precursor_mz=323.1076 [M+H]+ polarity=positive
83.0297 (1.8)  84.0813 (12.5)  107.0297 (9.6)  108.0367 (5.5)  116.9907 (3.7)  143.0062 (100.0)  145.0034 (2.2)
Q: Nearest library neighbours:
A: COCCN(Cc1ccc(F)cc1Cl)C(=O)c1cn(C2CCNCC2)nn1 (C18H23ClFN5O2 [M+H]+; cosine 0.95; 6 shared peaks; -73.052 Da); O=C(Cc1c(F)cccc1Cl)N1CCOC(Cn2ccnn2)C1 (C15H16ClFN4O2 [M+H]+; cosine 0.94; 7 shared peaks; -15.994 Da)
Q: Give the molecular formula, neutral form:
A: C15H16ClFN4O
Q: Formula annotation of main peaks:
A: 143.0062 C7H5ClF+; 108.0367 C7H5F+; 107.0297 C7H4F+; 84.0813 C5H10N+
Q: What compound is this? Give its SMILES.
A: c1cc(CC(=O)N2CCC(n3ccnn3)CC2)c(Cl)cc1F
Q: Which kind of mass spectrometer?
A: Bruker timsTOF Pro 2
Q: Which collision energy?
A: 60 eV
Q: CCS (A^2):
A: 169.5
